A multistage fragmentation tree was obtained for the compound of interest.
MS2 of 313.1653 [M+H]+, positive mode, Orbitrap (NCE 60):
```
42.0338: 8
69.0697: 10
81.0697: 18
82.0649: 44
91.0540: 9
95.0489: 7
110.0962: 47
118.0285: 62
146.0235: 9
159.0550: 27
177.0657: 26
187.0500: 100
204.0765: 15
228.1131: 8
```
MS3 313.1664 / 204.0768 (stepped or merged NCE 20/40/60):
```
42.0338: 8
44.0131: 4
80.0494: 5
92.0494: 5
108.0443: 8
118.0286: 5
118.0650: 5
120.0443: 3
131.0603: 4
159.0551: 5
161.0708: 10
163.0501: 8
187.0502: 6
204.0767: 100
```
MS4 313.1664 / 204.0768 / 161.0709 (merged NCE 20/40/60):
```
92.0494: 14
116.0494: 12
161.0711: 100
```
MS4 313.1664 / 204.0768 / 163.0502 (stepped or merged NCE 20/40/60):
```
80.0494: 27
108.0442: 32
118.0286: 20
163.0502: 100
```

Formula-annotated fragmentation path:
C17H21N4O2+, minus C7H11N gives C10H10N3O2+, minus CHNO gives C9H9N2O+
C17H21N4O2+, minus C7H11N gives C10H10N3O2+, minus C2H3N gives C8H7N2O2+
Write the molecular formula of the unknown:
C17H20N4O2
2D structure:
Cc1nc2cc(C(=O)NC3CCNC34CCC4)ccc2c(=O)[nH]1
